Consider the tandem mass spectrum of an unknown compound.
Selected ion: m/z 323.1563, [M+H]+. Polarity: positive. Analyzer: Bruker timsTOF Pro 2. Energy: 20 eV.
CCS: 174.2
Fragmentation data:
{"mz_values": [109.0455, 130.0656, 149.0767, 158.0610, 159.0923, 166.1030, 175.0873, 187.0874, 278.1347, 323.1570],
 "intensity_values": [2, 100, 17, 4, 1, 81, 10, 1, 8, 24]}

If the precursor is [M+H]+, then M = 323.1563 - 1.0073 = 322.1490 Da.
Of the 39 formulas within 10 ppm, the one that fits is C20H19FN2O (+2.7 ppm, RDBE 12).
Given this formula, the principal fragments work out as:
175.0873 C10H11N2O+, loss of C10H9F
166.1030 C10H13FN+, loss of C10H7NO
158.0610 C10H8NO+, loss of C10H12FN
149.0767 C10H10F+, loss of C10H10N2O
130.0656 C9H8N+, loss of C11H12FNO; indolylmethyl (quinolinium)
Which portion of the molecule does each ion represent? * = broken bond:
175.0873 *NC(=O)Cc1c[nH]c2ccccc12
166.1030 *NCC1(c2cccc(F)c2)CC1
158.0610 *C(=O)Cc1c[nH]c2ccccc12
149.0767 *CC1(c2cccc(F)c2)CC1
The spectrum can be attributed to N-{[1-(3-fluorophenyl)cyclopropyl]methyl}-2-(1H-indol-3-yl)acetamide, C20H19FN2O, O=C(Cc1c[nH]c2ccccc12)NCC1(c2cccc(F)c2)CC1.
